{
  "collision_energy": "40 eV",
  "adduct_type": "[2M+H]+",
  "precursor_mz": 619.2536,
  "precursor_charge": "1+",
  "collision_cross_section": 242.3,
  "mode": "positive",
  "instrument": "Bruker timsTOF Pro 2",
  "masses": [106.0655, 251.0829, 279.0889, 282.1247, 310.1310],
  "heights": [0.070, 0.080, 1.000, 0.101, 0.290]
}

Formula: C16H15N5O2
Rdbe: 12
Groups: amide, benzene ring
Smiles: CNC(=O)c1cccc(NC(=O)c2ccc3c(c2)nnn3C)c1
Name: 1-methyl-N-[3-(methylcarbamoyl)phenyl]-1H-1,2,3-benzotriazole-5-carboxamide
